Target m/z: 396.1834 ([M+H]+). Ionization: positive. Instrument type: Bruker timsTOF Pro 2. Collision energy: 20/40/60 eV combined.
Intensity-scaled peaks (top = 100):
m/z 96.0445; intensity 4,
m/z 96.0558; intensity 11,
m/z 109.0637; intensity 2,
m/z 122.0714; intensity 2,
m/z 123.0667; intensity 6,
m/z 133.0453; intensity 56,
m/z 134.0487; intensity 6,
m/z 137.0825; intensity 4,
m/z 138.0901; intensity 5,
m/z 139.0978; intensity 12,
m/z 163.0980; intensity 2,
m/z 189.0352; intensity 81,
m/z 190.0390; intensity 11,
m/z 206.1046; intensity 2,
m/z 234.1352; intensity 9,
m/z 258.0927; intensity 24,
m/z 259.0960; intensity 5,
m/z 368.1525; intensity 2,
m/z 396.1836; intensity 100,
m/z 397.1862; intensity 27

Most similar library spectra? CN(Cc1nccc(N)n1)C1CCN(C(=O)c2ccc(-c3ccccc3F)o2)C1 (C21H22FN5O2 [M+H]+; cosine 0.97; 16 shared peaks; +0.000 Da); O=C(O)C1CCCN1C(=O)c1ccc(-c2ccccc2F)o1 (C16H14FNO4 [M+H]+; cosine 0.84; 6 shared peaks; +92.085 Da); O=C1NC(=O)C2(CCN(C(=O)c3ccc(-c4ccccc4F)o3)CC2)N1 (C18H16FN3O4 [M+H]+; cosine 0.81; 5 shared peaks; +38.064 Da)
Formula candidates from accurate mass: C14H27F5N3O2P (0.0 ppm), C12H25N7O8 (-0.9 ppm), C21H22FN5O2 (+0.9 ppm), C20H26FNO6 (+4.3 ppm); 87 CHNOPSFCl formulas within 10 ppm
Formula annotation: C21H22FN5O2
Fragment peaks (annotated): 258.0927 C15H13FNO2+; 189.0352 C11H6FO2+; 139.0978 C6H11N4+; 133.0453 C9H6F+; 96.0558 C4H6N3+
Molecular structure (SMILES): CN(Cc1nccc(N)n1)C1CCN(C(=O)c2ccc(-c3ccc(F)cc3)o2)C1
